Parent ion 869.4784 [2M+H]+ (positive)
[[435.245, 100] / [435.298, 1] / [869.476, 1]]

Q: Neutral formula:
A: C22H34N4O3S
Q: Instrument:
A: Bruker timsTOF Pro 2
Q: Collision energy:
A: 20 eV
Q: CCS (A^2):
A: 290.0
